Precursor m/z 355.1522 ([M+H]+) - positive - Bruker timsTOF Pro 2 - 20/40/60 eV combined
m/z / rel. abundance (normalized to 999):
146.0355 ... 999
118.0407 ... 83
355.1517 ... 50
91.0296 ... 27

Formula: C17H18N6O3
Fragments: 146.0355 C7H4N3O+, 118.0407 C6H4N3+
Smiles: CC1CN(C(=O)c2cnn3cccnc23)CC(c2nc(C3CC3)no2)O1
